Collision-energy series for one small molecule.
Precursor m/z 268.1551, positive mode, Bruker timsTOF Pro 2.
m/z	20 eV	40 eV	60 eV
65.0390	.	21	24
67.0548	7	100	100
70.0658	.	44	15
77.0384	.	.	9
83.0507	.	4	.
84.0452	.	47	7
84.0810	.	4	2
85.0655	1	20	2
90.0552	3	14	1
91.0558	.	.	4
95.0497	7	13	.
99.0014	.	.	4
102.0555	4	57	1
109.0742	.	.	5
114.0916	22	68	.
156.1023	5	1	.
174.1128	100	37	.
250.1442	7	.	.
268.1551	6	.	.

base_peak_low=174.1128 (C8H16NO3+); base_peak_high=67.0548 (C5H7+)
Adduct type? [M+H]+
What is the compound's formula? C14H21NO4
Best-matching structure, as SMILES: C1C=CCC1C(=O)N(CCC(=O)O)C1CCOCC1
